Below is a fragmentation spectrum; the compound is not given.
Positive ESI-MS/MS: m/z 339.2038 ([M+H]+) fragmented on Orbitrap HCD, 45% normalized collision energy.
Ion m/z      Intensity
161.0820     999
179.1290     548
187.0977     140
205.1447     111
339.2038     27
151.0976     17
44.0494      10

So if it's [M+H]+, the molecule itself is 339.2038 - 1.0073 = 338.1965 Da.
13 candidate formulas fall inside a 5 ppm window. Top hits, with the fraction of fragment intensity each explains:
C9H23F5N8 -0.2 ppm, 8%
C17H22N8 -0.6 ppm, 100%
C16H26N4O4 +3.3 ppm, 92%
C14H23FN8O -4.0 ppm, 100%
Rather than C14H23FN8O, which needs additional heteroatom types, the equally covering C17H22N8 is selected (-0.6 ppm, RDBE 11).
Observed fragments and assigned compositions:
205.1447 C11H17N4+, loss of C6H6N4
187.0977 C10H11N4+, loss of C7H12N4
179.1290 C9H15N4+, loss of C8H8N4
161.0820 C8H9N4+, loss of C9H14N4
Bond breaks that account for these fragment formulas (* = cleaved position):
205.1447 *CCN(CC*)c1nc(C)cc(NCC)n1
187.0977 *CCN(CC*)c1ncnc2[nH]ccc12
Identity: N-ethyl-6-methyl-2-(4-{7H-pyrrolo[2,3-d]pyrimidin-4-yl}piperazin-1-yl)pyrimidin-4-amine, C17H22N8, structure CCNc1cc(C)nc(N2CCN(c3ncnc4[nH]ccc34)CC2)n1.
